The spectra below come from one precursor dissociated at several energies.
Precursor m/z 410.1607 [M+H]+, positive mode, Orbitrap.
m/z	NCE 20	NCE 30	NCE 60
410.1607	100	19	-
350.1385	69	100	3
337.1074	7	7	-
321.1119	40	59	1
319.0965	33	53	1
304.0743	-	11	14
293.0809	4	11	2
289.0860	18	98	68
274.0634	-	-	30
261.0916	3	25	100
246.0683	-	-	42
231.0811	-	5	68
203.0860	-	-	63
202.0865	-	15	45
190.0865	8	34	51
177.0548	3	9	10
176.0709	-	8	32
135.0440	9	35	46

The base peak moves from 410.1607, C23H24NO6+, at the lowest energy to 261.0916, C18H13O2+, at the highest.
{"fragments": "350.1385 C21H20NO4+, 321.1119 C20H17O4+, 319.0965 C20H15O4+, 293.0809 C18H13O4+, 289.0860 C19H13O3+, 261.0916 C18H13O2+, 246.0683 C17H10O2+, 202.0865 C12H12NO2+", "formula": "C23H23NO6", "smiles": "CC(=O)OC1Cc2cc3c(cc2C2N(C)Cc4c(ccc5c4OCO5)C12C)OCO3", "name": "Acetylcorynoline", "main_family": "Papaveraceae"}
